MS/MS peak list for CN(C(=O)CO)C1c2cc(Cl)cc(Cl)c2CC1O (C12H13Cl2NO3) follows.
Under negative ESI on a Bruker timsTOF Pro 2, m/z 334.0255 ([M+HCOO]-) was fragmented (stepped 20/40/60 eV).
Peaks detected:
    (195.971,34) (C9H4Cl2N-)
    (196.978,77)
    (223.968,160) (C10H4Cl2NO-)
    (254.985,52)
    (254.990,40)
    (270.009,1000) (C12H10Cl2NO2-)
